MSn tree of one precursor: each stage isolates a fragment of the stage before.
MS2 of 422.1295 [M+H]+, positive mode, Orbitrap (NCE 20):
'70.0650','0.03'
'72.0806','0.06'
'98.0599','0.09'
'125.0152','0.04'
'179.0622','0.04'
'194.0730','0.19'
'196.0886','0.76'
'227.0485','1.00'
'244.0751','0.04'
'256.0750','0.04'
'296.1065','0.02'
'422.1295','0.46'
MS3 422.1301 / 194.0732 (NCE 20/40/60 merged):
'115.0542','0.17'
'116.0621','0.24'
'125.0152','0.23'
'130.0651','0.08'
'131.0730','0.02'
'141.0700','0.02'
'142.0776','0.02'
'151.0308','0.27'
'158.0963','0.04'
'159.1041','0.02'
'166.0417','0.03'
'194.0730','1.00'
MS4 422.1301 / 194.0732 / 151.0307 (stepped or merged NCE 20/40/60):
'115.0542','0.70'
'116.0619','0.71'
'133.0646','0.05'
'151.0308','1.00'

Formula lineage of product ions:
C20H25ClN3O3S+, minus C9H12N2O3S gives C11H13ClN+, minus C2H5N gives C9H8Cl+
FORMULA	C20H24ClN3O3S
SMILES	O=C(c1cc(S(=O)(=O)N2CCCC2Cc2ccccc2Cl)c[nH]1)N1CCCC1
